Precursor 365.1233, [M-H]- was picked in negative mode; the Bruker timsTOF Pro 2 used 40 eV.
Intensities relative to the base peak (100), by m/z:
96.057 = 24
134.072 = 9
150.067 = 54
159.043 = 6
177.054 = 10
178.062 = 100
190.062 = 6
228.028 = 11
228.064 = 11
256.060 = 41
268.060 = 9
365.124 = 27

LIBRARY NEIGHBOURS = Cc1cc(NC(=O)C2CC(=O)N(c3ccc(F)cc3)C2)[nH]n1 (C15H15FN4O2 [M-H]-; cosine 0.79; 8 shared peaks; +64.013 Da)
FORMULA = C17H17F3N4O2
PRECURSOR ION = C17H16F3N4O2-
FRAGMENTS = 268.060 C13H9F3NO2-, 256.060 C12H9F3NO2-, 228.064 C11H9F3NO-, 178.062 C8H8N3O2-, 150.067 C7H8N3O-
GROUPS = amide; lactam; benzene ring; pyrazole; trifluoromethyl
SMILES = Cn1nccc1NC(=O)C1CC(=O)N(Cc2cccc(C(F)(F)F)c2)C1
